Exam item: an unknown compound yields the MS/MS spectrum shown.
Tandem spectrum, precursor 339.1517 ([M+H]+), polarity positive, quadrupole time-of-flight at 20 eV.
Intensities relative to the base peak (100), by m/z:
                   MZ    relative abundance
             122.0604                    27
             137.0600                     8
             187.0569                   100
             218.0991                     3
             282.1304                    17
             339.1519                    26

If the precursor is [M+H]+, then M = 339.1517 - 1.0073 = 338.1444 Da.
Entry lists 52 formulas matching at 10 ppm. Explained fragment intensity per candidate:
C17H20F2N2O3 +0.7 ppm, 100%
C14H25Cl2FN4 +1.2 ppm, 100%
C12H18N8O4 -2.0 ppm, 100%
Candidates C17H20F2N2O3 and C12H18N8O4 share identical fragment coverage; final call C17H20F2N2O3 (+0.7 ppm, RDBE 8).
Fragment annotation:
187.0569 C9H9F2O2+, loss of C8H12N2O
137.0600 C8H9O2+, loss of C9H12F2N2O
122.0604 C7H8NO+, loss of C10H13F2NO2
These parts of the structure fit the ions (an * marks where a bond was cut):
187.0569 *Cc1ccc(OC(F)F)c(OC)c1
137.0600 *Cc1ccc(O*)c(OC)c1
122.0604 *C(=O)c1[nH]c(C)cc1C
The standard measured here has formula C17H20F2N2O3 and structure c1c(C)[nH]c(C(=O)N(C)Cc2ccc(OC(F)F)c(OC)c2)c1C.
